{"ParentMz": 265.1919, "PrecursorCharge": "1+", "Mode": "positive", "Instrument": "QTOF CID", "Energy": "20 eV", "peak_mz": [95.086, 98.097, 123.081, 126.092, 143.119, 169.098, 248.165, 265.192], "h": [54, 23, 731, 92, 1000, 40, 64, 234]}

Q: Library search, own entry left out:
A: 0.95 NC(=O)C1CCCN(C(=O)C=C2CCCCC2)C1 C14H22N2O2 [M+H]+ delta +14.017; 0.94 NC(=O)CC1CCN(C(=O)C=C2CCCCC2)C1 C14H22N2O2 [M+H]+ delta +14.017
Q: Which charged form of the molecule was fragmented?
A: [M+H]+
Q: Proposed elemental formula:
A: C15H24N2O2
Q: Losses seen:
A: H3N (ammonia) to 248.165
Q: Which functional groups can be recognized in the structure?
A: amide; piperidine
Q: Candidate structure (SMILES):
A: CC1CCC(C(N)=O)CN1C(=O)C=C1CCCCC1
